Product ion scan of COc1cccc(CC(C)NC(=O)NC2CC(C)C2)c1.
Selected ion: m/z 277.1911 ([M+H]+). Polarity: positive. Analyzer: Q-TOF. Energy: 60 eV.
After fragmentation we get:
ms2 = [(121.0652,999),(91.0542,906),(77.0385,241),(78.0462,184),(106.0417,83),(65.0389,62),(119.0495,53),(115.0544,52),(108.0569,44),(134.0727,41),(94.0416,39),(93.0698,25)]
